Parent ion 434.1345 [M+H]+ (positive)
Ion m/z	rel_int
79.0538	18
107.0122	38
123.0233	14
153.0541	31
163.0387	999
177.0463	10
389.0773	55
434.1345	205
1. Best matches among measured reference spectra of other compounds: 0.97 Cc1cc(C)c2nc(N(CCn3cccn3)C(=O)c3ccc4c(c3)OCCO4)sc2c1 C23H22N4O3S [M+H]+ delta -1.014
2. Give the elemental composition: C21H21F2N3O3S
3. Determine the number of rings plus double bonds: 12
4. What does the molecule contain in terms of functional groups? amide, tertiary amine, benzene ring, thiazole, aryl fluoride
5. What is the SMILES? CN(C)CCCN(C(=O)c1ccc2c(c1)OCCO2)c1nc2c(F)cc(F)cc2s1
6. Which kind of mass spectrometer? Orbitrap ID-X
7. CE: NCE 20/30/60 merged
